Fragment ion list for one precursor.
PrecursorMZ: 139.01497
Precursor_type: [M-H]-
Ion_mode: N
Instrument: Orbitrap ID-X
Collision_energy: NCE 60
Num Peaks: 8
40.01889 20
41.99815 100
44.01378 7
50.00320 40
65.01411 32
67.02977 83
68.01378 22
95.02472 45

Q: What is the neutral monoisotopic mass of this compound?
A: 140.0222
Q: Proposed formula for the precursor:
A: C5H3N2O3-
Q: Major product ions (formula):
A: 95.02472 C4H3N2O-; 67.02977 C3H3N2-; 65.01411 C3HN2-; 41.99815 CNO-
Q: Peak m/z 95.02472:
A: C4H3N2O-
Q: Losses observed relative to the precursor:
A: CO2 (carbon dioxide) to 95.02472
Q: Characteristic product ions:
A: 41.99815 = cyanate
Q: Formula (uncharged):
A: C5H4N2O3
Q: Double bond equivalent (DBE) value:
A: 5
Q: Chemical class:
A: Organoheterocyclic compounds > Diazines > Pyrazines
Q: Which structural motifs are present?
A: carboxylic acid
Q: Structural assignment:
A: O=C(O)c1c[nH]c(=O)cn1
